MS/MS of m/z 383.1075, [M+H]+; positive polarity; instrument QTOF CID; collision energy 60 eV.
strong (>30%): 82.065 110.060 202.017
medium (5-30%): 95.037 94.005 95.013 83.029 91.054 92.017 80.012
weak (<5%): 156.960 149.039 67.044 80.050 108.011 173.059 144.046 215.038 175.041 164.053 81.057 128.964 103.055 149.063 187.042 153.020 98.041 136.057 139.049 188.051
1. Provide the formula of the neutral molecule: C17H19FN2O5S
2. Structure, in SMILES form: CN(C)S(=O)(=O)c1cc(C(=O)Nc2ccc(F)cc2OCC2CC2)co1
